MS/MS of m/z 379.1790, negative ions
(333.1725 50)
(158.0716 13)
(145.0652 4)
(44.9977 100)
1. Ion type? [M+HCOO]-
2. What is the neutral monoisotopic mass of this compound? 334.1794
3. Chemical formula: C20H22N4O
4. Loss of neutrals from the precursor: CH2O2 (formic acid from the adduct) to 333.1725
5. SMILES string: Cc1ccccc1CCC(=O)NCc1cncc(-c2ccnn2C)c1
6. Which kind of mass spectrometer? Orbitrap ID-X
7. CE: stepped or merged NCE 15/20/60
